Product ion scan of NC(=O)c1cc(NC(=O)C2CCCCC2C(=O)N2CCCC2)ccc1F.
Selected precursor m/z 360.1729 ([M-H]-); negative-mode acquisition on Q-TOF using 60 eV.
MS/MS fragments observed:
masses = [110.0411, 136.0206, 148.0568, 152.0740, 153.0476, 190.0680, 198.0928, 216.0838, 218.0983, 218.1084, 233.0727, 261.1042]
heights = [100, 43, 6, 6, 62, 52, 33, 13, 89, 13, 21, 27]
ann = ["C6H5FN-", "C7H3FNO-", "C9H7FN-", "", "C7H6FN2O-", "C11H9FNO-", "C13H12NO-", "C13H11FNO-", "C13H13FNO-", "", "C12H10FN2O2-", "C14H14FN2O2-"]
Ion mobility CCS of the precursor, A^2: 186.3
